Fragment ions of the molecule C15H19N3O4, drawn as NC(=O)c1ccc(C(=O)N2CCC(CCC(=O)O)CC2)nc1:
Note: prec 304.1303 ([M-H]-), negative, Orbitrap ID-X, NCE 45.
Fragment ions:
41.998; 100 | 121.040; 15 | 217.134; 4 | 261.124; 7
